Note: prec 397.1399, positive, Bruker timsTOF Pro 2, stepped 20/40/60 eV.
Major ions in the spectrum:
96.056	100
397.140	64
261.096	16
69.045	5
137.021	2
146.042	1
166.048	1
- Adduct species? [M+H]+
- MolecularFormula: C17H16F4N6O
- Structure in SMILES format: Cn1ncc(CN2CCC(c3nc(-c4cccc(F)c4)no3)(C(F)(F)F)C2)n1
